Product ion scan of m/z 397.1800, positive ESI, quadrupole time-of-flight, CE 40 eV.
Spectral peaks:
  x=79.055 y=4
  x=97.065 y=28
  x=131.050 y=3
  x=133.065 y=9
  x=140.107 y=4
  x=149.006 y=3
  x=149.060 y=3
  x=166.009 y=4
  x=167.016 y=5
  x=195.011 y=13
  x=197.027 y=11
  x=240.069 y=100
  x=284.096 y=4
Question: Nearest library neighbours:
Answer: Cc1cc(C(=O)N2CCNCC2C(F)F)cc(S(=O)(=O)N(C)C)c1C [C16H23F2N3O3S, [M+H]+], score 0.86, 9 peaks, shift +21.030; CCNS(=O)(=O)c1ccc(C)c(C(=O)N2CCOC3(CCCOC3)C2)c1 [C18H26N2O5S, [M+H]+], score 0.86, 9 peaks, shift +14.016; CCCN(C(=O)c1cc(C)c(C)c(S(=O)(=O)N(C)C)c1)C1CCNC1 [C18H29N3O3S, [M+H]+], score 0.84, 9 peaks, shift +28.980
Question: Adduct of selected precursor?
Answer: [M+H]+
Question: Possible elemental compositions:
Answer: C18H34FO2PS2 (+1.4 ppm), C19H28N2O5S (+2.1 ppm), C13H29N6O4PS (+4.7 ppm); 109 CHNOPSFCl formulas within 10 ppm
Question: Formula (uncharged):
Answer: C19H28N2O5S
Question: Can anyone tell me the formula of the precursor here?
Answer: C19H29N2O5S+
Question: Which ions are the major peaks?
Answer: 240.069 C11H14NO3S+, 197.027 C9H9O3S+, 195.011 C9H7O3S+, 167.016 C8H7O2S+, 166.009 C8H6O2S+, 133.065 C9H9O+, 97.065 C6H9O+, 79.055 C6H7+
Question: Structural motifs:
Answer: amide; sulfonamide; benzene ring; morpholine
Question: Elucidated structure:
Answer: Cc1cc(C(=O)N2CCOC3(CCCOC3)C2)cc(S(=O)(=O)N(C)C)c1C
